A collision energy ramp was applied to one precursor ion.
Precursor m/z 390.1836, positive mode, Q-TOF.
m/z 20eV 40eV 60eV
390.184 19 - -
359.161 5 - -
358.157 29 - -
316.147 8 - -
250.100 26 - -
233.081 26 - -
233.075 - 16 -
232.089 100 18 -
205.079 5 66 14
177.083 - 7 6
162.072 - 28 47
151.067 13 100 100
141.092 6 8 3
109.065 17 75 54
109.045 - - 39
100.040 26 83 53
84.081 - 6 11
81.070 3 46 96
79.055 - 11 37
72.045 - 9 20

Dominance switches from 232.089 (C12H11FN3O+) to 151.067 (C8H8FN2+) across the collision energy range.
ADDUCT	[M+H]+
FRAGMENTS	358.157 C19H21FN3O3+, 250.100 C12H13FN3O2+, 232.089 C12H11FN3O+, 205.079 C11H10FN2O+, 151.067 C8H8FN2+, 109.065 C7H9O+, 109.045 C7H6F+, 100.040 C4H6NO2+
FORMULA	C20H24FN3O4
SMILES	COC(=O)CC1(NC(=O)CCc2nc(-c3ccc(F)c(C)c3)no2)CCCC1
NAME	methyl 2-(1-{3-[3-(4-fluoro-3-methylphenyl)-1,2,4-oxadiazol-5-yl]propanamido}cyclopentyl)acetate
